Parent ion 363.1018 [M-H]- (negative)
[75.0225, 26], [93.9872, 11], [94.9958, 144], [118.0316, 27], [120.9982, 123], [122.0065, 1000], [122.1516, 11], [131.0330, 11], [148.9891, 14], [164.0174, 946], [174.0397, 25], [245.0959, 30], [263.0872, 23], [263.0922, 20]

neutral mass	364.1093
formula	C17H20N2O5S
fragments	164.0174 C8H6NOS-; 122.0065 C6H4NS-
groups	carboxylic acid; amide; lactam; thioether; benzene ring
name	3-[N-(oxan-4-yl)-1-(3-oxo-3,4-dihydro-2H-1,4-benzothiazin-6-yl)formamido]propanoic acid
smiles	c12cc(C(=O)N(CCC(=O)O)C3CCOCC3)ccc1SCC(=O)N2
instrument	Bruker timsTOF Pro 2
collision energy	60 eV
ccs	270.8
